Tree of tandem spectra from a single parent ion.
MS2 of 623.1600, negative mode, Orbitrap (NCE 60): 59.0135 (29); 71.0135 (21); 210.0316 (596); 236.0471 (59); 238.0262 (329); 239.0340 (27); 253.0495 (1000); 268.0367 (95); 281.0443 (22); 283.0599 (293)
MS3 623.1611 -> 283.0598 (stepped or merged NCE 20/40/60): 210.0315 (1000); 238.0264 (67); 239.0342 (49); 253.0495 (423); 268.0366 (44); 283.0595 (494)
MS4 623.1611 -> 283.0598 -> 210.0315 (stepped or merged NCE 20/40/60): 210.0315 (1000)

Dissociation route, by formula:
C28H31O16- -(C12H20O11)-> C16H11O5-
1. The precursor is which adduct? [M+HCOO]-
2. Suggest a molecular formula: C27H30O14
3. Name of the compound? damnacanthol-3-O-beta-primeveroside
4. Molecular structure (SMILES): COc1c(CO)c(OC2OC(COC3OCC(O)C(O)C3O)C(O)C(O)C2O)cc2c1C(=O)c1ccccc1C2=O
5. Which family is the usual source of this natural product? Rubiaceae
